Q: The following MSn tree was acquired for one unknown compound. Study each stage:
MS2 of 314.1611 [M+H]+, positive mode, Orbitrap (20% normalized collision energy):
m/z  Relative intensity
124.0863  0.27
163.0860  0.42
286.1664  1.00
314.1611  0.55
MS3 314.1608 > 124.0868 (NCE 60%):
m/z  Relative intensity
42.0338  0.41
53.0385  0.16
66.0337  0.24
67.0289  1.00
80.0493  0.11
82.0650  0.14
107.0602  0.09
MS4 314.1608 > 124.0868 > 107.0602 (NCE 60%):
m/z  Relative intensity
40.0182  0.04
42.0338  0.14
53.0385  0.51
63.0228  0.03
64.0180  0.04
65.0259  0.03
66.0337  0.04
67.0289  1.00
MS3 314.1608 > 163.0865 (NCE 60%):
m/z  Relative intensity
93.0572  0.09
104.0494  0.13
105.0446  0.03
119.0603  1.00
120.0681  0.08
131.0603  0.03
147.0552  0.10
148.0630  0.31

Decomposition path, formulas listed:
C16H20N5O2+ -(C10H10N2O2)-> C6H10N3+ -(H3N)-> C6H7N2+
C16H20N5O2+ -(C7H9N3O)-> C9H11N2O+
{"formula": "C16H19N5O2", "smiles": "COc1cc(N2CCN(c3nc(C)cc(C)n3)CC2=O)ccn1"}
